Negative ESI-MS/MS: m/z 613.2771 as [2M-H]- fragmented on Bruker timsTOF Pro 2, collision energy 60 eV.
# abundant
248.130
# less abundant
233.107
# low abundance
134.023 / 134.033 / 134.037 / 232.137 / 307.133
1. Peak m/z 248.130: C14H18NO3-
2. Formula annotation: C16H21NO5
3. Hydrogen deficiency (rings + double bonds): 7
4. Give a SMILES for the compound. CC1OCCCC1C(=O)N(C)c1ccc(OCC(=O)O)cc1
